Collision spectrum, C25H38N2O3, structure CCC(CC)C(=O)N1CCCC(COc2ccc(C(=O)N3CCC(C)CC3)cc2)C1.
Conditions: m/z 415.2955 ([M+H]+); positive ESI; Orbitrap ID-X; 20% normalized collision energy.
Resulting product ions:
high (>30%): 196.170 [C12H22NO+], 415.296 [C25H39N2O3+]
mid (5-30%): 316.191 [C19H26NO3+], 317.222 [C19H29N2O2+], 334.201
